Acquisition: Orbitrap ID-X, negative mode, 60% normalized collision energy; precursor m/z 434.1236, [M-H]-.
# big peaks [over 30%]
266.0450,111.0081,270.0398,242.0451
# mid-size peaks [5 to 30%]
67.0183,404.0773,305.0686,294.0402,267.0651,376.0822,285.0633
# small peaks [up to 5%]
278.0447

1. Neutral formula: C24H21NO7
2. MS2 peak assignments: 404.0773 C22H14NO7-, 376.0822 C21H14NO6-, 266.0450 C15H8NO4-, 67.0183 C4H3O-
3. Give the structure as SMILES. COc1cc(-c2c(NC(=O)c3ccco3)oc3c(C)cccc3c2=O)cc(OC)c1OC
